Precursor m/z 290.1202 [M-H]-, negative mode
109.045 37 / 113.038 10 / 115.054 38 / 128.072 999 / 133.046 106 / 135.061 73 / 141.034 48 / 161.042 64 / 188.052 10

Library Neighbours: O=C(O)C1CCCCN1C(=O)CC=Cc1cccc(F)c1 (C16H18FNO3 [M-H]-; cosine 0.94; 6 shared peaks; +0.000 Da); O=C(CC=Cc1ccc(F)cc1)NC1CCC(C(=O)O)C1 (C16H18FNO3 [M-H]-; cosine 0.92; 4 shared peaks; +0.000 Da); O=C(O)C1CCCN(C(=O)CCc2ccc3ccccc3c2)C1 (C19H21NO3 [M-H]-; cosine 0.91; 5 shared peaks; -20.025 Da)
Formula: C16H18FNO3
Groups: carboxylic acid, amide, benzene ring, piperidine, aryl fluoride
Name: 1-[4-(3-fluorophenyl)but-3-enoyl]piperidine-4-carboxylic acid
Smiles: O=C(O)C1CCN(C(=O)CC=Cc2cccc(F)c2)CC1
Instrument: Bruker timsTOF Pro 2
Collision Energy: 60 eV
Ccs: 189.8
